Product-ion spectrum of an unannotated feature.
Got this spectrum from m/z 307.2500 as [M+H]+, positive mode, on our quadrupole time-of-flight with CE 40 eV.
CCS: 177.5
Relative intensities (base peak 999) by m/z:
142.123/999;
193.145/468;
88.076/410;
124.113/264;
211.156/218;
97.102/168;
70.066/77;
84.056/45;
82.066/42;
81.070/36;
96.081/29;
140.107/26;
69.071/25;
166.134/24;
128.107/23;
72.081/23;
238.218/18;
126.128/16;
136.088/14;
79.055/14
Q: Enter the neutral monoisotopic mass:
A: 306.2420
Q: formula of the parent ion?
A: C17H31N4O+
Q: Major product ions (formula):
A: 211.156 C10H19N4O+; 193.145 C10H17N4+; 142.123 C8H16NO+; 124.113 C8H14N+; 88.076 C4H10NO+
Q: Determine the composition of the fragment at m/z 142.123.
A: C8H16NO+
Q: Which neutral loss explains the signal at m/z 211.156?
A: C7H12
Q: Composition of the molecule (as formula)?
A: C17H30N4O
Q: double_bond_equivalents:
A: 5
Q: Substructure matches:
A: tertiary amine, piperidine
Q: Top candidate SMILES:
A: CC1CCCCC1OCCN1CCCC(Cn2cncn2)C1
Q: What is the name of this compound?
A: 1-{2-[(2-methylcyclohexyl)oxy]ethyl}-3-[(1H-1,2,4-triazol-1-yl)methyl]piperidine
